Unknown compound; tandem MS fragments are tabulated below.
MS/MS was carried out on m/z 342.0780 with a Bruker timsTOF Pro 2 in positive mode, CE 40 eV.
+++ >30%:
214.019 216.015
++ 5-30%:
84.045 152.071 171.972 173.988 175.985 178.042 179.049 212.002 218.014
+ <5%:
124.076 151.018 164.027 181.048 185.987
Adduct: [M+H]+
Neutral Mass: 341.0698
Precursor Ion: C15H18Cl2N3O2+
Fragments: 214.019 C10H10Cl2N+; 212.002 C10H8Cl2N+; 178.042 C10H9ClN+; 173.988 C7H6Cl2N+; 171.972 C7H4Cl2N+; 164.027 C9H7ClN+; 152.071 C8H10NO2+; 84.045 C4H6NO+
Formula: C15H17Cl2N3O2
Rdbe: 8
Groups: amide, lactam, aniline nitrogen, benzene ring, pyrrolidine, aryl chloride
Smiles: C(=O)(NC1CCN(c2ccc(Cl)cc2Cl)C1)C1CNC(=O)C1
